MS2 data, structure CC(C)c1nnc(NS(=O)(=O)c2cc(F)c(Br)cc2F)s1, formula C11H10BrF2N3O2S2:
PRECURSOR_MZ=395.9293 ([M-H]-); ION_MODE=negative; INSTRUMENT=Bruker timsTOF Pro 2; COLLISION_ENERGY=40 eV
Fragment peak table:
78.918 9
163.984 3
190.929 16
206.926 2
243.909 13
243.915 3
294.899 100
307.870 5
